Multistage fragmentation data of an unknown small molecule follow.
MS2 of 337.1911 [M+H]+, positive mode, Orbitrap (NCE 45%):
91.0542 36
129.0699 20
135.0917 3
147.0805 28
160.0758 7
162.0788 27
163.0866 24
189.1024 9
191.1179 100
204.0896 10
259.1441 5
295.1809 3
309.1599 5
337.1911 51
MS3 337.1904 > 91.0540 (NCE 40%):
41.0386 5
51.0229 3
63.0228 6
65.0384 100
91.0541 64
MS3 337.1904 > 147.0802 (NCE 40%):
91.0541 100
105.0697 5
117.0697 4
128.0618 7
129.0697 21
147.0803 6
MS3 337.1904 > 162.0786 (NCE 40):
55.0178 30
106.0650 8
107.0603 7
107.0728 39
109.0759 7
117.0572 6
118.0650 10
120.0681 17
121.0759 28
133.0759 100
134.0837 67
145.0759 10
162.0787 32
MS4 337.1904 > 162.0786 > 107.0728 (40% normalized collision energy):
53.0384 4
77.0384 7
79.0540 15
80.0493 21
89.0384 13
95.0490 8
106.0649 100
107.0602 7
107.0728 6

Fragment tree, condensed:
C21H25N2O2+ -(C14H18N2O2)-> C7H7+
C21H25N2O2+ -(C11H14N2O)-> C10H11O+
C21H25N2O2+ -(C12H15O)-> C9H10N2O+ -(C2HNO)-> C7H9N+
formula	C21H24N2O2
smiles	c1ccccc1CCCC(=O)Nc1ccc2c(c1)CCC(=O)N2CC
